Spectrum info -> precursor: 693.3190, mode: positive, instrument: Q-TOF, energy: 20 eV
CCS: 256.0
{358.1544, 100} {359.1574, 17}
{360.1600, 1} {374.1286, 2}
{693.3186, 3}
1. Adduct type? [2M+Na]+
2. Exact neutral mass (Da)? 335.1645
3. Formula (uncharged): C17H22FN3O3
